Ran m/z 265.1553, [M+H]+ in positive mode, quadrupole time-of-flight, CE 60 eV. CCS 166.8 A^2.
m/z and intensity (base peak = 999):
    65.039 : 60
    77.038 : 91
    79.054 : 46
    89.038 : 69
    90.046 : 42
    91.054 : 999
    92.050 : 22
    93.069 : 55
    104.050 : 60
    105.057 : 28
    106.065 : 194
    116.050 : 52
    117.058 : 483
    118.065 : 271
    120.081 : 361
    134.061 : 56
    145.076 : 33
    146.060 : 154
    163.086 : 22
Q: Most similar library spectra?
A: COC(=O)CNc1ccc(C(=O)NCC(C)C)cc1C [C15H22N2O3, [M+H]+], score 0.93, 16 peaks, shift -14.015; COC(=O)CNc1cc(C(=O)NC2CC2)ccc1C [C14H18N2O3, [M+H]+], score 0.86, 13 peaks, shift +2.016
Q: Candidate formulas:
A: C7H20N8OS (-0.2 ppm), C14H20N2O3 (+2.4 ppm), C9H21ClN6O (+5.6 ppm); 12 CHNOPSFCl formulas within 10 ppm
Q: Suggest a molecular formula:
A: C14H20N2O3
Q: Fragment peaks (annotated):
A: 120.081 C8H10N+, 118.065 C8H8N+, 117.058 C8H7N+, 106.065 C7H8N+, 91.054 C7H7+
Q: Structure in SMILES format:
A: COC(=O)CNc1ccc(C(=O)NC(C)C)cc1C
